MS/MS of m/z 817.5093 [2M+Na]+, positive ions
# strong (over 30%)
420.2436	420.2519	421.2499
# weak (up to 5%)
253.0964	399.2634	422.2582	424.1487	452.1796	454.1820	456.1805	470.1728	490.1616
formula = C21H31N7O
precursor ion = C42H62N14NaO2+
instrument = Bruker timsTOF Pro 2
collision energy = 40 eV
ccs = 275.1
